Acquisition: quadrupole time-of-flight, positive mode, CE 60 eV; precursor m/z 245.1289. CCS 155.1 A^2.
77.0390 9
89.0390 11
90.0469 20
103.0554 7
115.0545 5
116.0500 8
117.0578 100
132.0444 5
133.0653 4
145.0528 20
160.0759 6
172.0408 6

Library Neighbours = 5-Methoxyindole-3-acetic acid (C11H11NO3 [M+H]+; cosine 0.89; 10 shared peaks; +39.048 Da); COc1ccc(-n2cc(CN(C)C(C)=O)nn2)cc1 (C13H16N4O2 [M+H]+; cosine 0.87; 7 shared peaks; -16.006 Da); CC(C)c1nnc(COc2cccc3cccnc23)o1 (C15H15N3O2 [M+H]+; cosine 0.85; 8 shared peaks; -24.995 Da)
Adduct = [M+H]+
Candidate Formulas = C6H18ClFN6O (+0.6 ppm), C14H16N2O2 (+1.8 ppm), C8H18F2N2O4 (-7.5 ppm), C7H13FN8O (+8.1 ppm); 12 CHNOPSFCl formulas within 10 ppm
Formula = C14H16N2O2
Smiles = C1CC1NCc1cc2cc(OC)ccc2nc1O
